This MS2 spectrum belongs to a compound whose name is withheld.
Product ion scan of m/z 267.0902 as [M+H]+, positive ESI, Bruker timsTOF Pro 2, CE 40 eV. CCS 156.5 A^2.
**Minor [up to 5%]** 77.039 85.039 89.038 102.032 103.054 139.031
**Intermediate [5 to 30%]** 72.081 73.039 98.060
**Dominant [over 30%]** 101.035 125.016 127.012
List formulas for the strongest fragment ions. 125.016 C7H6Cl+, 101.035 C3H5N2O2+, 98.060 C5H8NO+
Mass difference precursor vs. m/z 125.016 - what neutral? C6H10N2O2
Do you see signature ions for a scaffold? 125.016 = chlorobenzyl
What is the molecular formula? C13H15ClN2O2
Please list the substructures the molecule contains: imide; urea; benzene ring; aryl chloride
Deduced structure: CC(C)(CN1C(=O)CNC1=O)c1cccc(Cl)c1
Title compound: 3-[2-(3-chlorophenyl)-2-methylpropyl]imidazolidine-2,4-dione
